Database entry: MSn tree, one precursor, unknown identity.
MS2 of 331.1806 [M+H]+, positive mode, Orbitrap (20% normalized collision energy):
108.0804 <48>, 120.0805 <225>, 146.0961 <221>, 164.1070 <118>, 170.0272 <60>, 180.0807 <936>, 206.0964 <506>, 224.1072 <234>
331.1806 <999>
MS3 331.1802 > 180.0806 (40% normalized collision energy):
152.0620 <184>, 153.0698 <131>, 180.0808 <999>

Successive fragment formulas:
C22H23N2O+ -(C9H13NO)-> C13H10N+
Give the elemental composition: C22H22N2O
Connectivity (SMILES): Cc1ccc(NCC(O)Cn2c3ccccc3c3ccccc32)cc1
